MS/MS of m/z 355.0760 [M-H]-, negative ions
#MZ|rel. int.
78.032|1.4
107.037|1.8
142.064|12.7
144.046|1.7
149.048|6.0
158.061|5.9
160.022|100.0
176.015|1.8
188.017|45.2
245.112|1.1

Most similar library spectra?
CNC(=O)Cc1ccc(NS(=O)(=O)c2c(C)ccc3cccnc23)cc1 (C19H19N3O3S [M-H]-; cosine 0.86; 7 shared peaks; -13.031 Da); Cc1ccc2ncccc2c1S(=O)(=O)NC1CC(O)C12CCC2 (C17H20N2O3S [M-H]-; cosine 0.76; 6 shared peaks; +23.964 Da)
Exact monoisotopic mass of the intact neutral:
356.0831
Neutral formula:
C18H16N2O4S
Deduced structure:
Cc1ccc2ncccc2c1S(=O)(=O)Nc1ccc(CC(=O)O)cc1
What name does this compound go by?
2-[4-(6-methylquinoline-5-sulfonamido)phenyl]acetic acid
Which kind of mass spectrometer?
Bruker timsTOF Pro 2
CE:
60 eV
CCS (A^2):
190.8
